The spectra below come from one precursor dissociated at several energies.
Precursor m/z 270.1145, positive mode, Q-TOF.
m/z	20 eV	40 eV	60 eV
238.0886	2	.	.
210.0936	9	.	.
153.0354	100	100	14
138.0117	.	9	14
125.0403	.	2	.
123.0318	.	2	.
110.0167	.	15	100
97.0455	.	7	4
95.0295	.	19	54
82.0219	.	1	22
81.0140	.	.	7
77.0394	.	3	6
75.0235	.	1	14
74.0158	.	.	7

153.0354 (C8H6FO2+) rules the low-energy spectrum, and 110.0167 (C6H3FO+) rules the high-energy one.
1. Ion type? [M+H]+
2. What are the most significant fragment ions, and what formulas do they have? 153.0354 C8H6FO2+, 138.0117 C7H3FO2+, 110.0167 C6H3FO+, 95.0295 C6H4F+, 82.0219 C5H3F+
3. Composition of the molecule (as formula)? C13H16FNO4
4. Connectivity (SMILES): COC(=O)C(C)(C)NC(=O)c1cc(F)ccc1OC
